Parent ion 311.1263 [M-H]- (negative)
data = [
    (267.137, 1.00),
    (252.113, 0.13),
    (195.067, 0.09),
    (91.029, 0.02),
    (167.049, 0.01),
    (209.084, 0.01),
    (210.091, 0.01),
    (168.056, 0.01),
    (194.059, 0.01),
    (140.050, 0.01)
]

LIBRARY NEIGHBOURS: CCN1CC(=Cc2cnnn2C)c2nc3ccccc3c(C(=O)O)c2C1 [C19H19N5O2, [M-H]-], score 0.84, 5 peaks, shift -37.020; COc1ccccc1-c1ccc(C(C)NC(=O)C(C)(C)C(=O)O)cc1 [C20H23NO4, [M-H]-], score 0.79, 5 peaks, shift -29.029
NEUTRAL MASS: 312.1335
CANDIDATE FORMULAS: C15H16N6O2 (+0.3 ppm), C13H25ClO6 (-1.2 ppm), C10H22FN4O4P (-8.6 ppm); 39 CHNOPSFCl formulas within 10 ppm
FORMULA: C15H16N6O2
SMILES: c1(C=Cc2cc(C(=O)O)c3c(C)nn(C)c3n2)cnnn1CC
INSTRUMENT: Bruker timsTOF Pro 2
COLLISION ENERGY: 20/40/60 eV combined
CCS: 184.8
